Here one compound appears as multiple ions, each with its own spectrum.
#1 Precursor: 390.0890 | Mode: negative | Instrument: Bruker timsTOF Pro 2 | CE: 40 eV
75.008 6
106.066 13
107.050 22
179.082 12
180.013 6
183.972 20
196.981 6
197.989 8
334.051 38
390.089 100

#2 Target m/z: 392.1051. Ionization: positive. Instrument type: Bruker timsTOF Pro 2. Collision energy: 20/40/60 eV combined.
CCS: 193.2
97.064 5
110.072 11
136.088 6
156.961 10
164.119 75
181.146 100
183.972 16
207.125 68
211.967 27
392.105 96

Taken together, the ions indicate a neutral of 391.0963 from 390.0890 as [M-H]-, 391.0978 from 392.1051 as [M+H]+.
formula	C18H19Cl2N5O
fragments	from the [M-H]- precursor, 183.972 C8H4Cl2N-; 107.050 C7H7O-; 106.066 C7H8N-
smiles	Cn1cnnc1CC1CCN(C(=O)c2[nH]c3ccc(Cl)cc3c2Cl)CC1
